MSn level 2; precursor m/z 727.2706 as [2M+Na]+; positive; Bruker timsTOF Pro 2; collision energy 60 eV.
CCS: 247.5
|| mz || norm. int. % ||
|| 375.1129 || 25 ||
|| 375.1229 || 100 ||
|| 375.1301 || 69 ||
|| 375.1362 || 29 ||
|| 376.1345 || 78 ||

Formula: C18H19F3N2O2
